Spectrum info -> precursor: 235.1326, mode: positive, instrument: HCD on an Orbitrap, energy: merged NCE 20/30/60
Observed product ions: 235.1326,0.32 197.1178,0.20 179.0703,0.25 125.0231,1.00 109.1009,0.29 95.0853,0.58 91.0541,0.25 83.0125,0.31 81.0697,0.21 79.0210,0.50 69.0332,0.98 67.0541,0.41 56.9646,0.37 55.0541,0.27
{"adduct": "[M+H-2H2O]+", "precursor_ion": "C14H19O3+", "formula": "C14H22O5", "class": "Organoheterocyclic compounds > Pyrans > Pyranones and derivatives", "groups": "alcohol", "smiles": "Cc1c(O)cc(CC(O)C(C)C(O)C(C)C)oc1=O"}
